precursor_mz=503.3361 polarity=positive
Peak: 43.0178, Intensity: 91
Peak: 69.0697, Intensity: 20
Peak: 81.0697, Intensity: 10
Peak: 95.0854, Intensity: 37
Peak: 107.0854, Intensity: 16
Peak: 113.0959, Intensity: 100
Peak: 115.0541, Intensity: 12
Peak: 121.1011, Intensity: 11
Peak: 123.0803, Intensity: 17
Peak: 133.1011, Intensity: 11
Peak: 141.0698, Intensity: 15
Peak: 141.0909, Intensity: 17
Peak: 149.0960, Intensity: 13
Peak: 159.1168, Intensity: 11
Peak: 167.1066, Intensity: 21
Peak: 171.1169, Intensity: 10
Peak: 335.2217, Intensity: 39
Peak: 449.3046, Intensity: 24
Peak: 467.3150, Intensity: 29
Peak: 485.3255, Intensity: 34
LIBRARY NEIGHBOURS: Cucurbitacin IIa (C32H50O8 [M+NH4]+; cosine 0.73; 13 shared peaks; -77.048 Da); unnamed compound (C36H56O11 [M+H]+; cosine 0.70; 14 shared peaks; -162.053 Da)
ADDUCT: [M+H-H2O]+
FORMULA: C30H48O7
DIAGNOSTIC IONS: 69.0697 = prenyl cation
RDBE: 7
CLASS: Lipids and lipid-like molecules > Steroids and steroid derivatives
SMILES: CC(C)(O)CCC(=O)C(C)(O)C1C(O)CC2(C)C3CC=C4C(CC(O)C(O)C4(C)C)C3(C)C(=O)CC12C
NAME: Cucurbitacin IIb
INSTRUMENT: Orbitrap ID-X, MSn scans merged into one pseudo-MS2
COLLISION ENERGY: stepped or merged NCE 20/30/40/60
